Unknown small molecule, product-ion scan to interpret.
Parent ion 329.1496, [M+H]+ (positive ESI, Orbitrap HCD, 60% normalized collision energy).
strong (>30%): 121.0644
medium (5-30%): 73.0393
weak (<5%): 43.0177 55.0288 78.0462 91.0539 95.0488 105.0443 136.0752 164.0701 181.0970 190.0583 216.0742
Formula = C18H20N2O4
Smiles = C(C(=O)NNC(=O)Cc1ccc(OC)cc1)c1ccc(OC)cc1
